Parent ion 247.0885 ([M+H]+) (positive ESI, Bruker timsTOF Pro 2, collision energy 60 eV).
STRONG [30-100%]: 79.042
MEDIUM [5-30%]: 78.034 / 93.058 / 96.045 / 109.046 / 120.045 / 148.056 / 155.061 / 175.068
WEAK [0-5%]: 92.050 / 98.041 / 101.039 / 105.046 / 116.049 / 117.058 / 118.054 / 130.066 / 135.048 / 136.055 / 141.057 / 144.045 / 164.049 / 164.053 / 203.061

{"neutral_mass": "246.0805", "precursor_ion": "C13H12FN2O2+", "fragments": "120.045 C7H6NO+; 109.046 C7H6F+; 93.058 C6H7N+; 79.042 C5H5N+; 78.034 C5H4N+", "diagnostic_ions": "109.046 = fluorobenzyl", "formula": "C13H11FN2O2", "rdbe": "9", "groups": "amide, methoxy, benzene ring, pyridine, aryl fluoride", "smiles": "COc1cc(NC(=O)c2ccncc2)ccc1F", "name": "N-(4-fluoro-3-methoxyphenyl)pyridine-4-carboxamide"}
